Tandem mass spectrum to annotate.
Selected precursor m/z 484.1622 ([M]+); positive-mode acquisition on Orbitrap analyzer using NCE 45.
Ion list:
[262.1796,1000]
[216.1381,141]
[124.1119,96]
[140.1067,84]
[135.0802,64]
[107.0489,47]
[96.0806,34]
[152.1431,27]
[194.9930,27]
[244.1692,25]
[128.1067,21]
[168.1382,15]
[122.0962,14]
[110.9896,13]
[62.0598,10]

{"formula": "C26H30NO4S2+", "smiles": "c1ccsc1C(O)(C(=O)OC1C[N+]2(CCCOc3ccccc3)CCC1CC2)c1cccs1", "name": "Aclidinium"}
